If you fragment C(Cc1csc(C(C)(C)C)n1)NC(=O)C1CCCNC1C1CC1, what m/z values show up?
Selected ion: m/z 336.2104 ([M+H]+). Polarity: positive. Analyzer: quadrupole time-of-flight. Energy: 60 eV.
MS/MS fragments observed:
<peak_mz>79.0545 80.0505 81.0705 82.0660 84.0819 85.0117 96.0814 100.0222 108.0812 112.0222 124.1127 138.0380 141.0614 152.0535 153.0613 156.0847 168.0852 211.0911</peak_mz>
<abundance>3 3 4 9 2 22 3 3 4 70 12 29 7 21 89 21 100 3</abundance>
